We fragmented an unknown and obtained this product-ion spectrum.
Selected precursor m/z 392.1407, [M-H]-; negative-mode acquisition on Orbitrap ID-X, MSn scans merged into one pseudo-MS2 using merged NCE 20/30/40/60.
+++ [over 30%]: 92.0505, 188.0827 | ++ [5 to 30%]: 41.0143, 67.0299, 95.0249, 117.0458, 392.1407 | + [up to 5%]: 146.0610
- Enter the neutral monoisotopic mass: 393.1471
- Determine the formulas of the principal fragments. 188.0827 C10H10N3O-; 117.0458 C7H5N2-; 92.0505 C6H6N-; 67.0299 C3H3N2-; 41.0143 CHN2-
- Neutral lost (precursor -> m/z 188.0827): C7H12N2O3S
- what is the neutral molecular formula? C17H23N5O4S
- Predicted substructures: amide, lactam, sulfone, tertiary amine, benzene ring
- SMILES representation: C(CNC(=O)C1=NC(C)C(=O)N(c2ccccc2)N1)N1CCS(=O)(=O)CC1
